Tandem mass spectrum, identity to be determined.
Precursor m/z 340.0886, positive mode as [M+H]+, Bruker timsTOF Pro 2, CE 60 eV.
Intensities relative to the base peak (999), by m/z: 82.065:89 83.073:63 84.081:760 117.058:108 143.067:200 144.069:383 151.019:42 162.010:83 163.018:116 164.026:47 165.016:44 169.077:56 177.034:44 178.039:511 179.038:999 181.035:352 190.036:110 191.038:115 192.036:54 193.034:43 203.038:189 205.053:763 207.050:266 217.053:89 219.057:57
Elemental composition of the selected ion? C15H19ClN3O2S+
m/z 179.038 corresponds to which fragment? C9H8ClN2+
Which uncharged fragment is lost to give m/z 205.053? C4H9NO2S
Can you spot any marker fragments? 84.081 = tetrahydropyridinium (piperidine type)
Best-fit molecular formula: C15H18ClN3O2S
Resolved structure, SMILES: C1CN(S(C)(=O)=O)CCC1Nc1ccnc2ccc(Cl)cc12
